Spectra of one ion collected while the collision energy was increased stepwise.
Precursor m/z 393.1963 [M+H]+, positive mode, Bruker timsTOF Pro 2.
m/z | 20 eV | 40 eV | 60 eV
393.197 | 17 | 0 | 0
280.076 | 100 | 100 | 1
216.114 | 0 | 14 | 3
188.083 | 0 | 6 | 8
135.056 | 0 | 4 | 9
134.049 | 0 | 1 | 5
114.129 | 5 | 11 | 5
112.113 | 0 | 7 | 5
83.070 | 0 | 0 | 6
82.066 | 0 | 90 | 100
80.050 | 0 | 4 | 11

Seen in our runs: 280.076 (C12H14N3O3S+) tops the low-energy scan, 82.066 (C5H8N+) tops the high-energy scan.
fragments: 280.076 C12H14N3O3S+, 216.114 C12H14N3O+, 114.129 C7H16N+, 82.066 C5H8N+, 80.050 C5H6N+
formula: C19H28N4O3S
smiles: CC1CC(C)CN(S(=O)(=O)N2CCC(n3c(=O)[nH]c4ccccc43)CC2)C1
